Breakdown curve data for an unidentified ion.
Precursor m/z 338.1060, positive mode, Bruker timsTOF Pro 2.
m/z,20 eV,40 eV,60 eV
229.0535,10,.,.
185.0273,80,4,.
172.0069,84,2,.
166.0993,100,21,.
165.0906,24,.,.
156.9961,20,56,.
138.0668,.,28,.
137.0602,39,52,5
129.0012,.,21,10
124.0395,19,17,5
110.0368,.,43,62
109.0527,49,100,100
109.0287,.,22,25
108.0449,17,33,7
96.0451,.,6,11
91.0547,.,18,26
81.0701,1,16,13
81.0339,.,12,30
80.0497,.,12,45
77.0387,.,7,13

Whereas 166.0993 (C10H14O2+) is the most intense fragment under gentle conditions, 109.0527 (C6H7NO+) prevails under harsh ones.
Question: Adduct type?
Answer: [M+H]+
Question: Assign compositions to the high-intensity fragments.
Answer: 229.0535 C10H13O4S+, 185.0273 C8H9O3S+, 172.0069 C6H6NO3S+, 166.0993 C10H14O2+, 165.0906 C10H13O2+, 156.9961 C6H5O3S+, 138.0668 C8H10O2+, 137.0602 C8H9O2+
Question: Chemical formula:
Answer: C16H19NO5S
Question: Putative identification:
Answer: 2,5-diethoxy-N-(3-hydroxyphenyl)benzene-1-sulfonamide
Question: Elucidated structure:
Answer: CCOc1ccc(OCC)c(S(=O)(=O)Nc2cccc(O)c2)c1
